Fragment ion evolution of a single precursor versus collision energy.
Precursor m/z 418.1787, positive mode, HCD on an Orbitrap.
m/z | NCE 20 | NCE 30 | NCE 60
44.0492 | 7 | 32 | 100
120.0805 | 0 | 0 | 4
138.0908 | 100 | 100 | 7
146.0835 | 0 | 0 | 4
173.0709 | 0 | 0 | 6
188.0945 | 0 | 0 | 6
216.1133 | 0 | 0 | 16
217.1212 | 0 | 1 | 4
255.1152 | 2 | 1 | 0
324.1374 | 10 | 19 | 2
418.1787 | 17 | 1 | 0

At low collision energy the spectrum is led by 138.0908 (C8H12NO+); at high energy, 44.0492 (C2H6N+) takes over.
Q: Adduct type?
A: [M+H]+
Q: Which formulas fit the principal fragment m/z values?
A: 324.1374 C15H22N3O3S+, 216.1133 C12H14N3O+, 138.0908 C8H12NO+, 44.0492 C2H6N+
Q: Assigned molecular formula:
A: C21H27N3O4S
Q: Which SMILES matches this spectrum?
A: CCCS(=O)(=O)N1CCc2ccc(NC(=O)NCCOc3ccccc3)cc2C1
